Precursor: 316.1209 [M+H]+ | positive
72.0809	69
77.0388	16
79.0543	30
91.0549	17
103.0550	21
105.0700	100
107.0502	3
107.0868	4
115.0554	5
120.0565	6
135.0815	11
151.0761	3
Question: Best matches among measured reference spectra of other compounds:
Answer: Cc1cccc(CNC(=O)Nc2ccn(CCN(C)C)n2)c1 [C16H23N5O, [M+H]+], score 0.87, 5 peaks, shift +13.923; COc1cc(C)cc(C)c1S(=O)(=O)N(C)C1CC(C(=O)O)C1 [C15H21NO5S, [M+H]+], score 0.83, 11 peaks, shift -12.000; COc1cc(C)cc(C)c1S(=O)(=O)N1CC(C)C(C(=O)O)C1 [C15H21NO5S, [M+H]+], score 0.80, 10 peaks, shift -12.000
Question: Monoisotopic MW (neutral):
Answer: 315.1140
Question: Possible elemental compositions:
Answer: C7H16ClF2N9O (+0.6 ppm), C14H21NO5S (-1.3 ppm), C9H22ClN5O3S (+1.4 ppm), C14H18FNO6 (+5.7 ppm), C9H19ClFN5O4 (+8.5 ppm); 41 CHNOPSFCl formulas within 10 ppm
Question: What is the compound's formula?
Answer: C14H21NO5S
Question: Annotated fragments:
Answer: 105.0700 C8H9+, 103.0550 C8H7+, 91.0549 C7H7+, 77.0388 C6H5+, 72.0809 C4H10N+
Question: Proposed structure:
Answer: CCN(C(C)C(=O)O)S(=O)(=O)c1cc(C)c(OC)c(C)c1
Question: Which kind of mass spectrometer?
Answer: Bruker timsTOF Pro 2
Question: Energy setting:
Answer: 40 eV
Question: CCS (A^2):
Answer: 166.9
